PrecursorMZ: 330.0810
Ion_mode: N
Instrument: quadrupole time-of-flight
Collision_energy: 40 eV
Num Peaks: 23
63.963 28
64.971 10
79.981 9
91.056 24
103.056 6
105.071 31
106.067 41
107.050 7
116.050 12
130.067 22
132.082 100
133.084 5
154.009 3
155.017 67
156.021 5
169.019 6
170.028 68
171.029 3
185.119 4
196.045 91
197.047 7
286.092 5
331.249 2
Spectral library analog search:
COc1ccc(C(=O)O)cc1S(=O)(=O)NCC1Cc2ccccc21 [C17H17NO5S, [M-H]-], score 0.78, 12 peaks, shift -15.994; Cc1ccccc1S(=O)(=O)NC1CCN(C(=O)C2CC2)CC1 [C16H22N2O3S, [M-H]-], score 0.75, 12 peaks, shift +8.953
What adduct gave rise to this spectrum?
[M-H]-
What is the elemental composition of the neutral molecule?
C17H17NO4S
Exercise: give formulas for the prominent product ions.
196.045 C9H10NO2S-, 170.028 C7H8NO2S-, 132.082 C9H10N-
Degrees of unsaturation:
10
Proposed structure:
Cc1ccc(S(=O)(=O)NCC2Cc3ccccc32)cc1C(=O)O
